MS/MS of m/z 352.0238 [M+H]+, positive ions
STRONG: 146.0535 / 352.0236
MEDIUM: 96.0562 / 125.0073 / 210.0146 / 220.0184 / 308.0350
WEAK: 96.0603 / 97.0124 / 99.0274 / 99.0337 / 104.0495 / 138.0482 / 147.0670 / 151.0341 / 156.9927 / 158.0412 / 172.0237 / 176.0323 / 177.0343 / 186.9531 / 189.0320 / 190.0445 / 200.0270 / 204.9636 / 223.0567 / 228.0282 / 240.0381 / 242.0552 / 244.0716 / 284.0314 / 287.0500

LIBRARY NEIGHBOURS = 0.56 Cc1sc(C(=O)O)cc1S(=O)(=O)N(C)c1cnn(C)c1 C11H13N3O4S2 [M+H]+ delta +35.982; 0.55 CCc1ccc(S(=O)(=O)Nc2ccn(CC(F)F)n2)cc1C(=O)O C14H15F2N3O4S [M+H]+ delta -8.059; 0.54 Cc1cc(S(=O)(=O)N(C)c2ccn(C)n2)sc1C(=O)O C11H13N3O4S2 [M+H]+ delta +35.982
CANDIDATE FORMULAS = C11H11F2N3O4S2 (+1.8 ppm), C9H8F2N5O6P (-4.3 ppm), C15H10ClNO7 (+5.5 ppm), C12H7F5N3O2P (-8.8 ppm), C10H10F5NO5S (-9.9 ppm); 125 CHNOPSFCl formulas within 10 ppm
FORMULA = C11H11F2N3O4S2
NEUTRAL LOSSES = CO2 (carbon dioxide) to 308.0350
SMILES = Cc1sc(C(=O)O)cc1S(=O)(=O)Nc1ccn(CC(F)F)n1
INSTRUMENT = Bruker timsTOF Pro 2
COLLISION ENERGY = stepped 20/40/60 eV
CCS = 173.1
